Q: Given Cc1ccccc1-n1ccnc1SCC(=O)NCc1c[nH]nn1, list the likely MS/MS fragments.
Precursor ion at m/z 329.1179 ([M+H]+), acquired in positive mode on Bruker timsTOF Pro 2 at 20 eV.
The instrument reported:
[
144.082	4
159.093	3 "C10H11N2+"
190.056	3 "C10H10N2S+"
191.064	7 "C10H11N2S+"
203.064	6 "C11H11N2S+"
230.075	13 "C12H12N3S+"
231.059	100 "C12H11N2OS+"
233.058	7
248.086	3 "C12H14N3OS+"
272.085	2
283.101	5
284.085	12
301.112	3
329.118	53 "C15H17N6OS+"
]
CCS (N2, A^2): 179.8
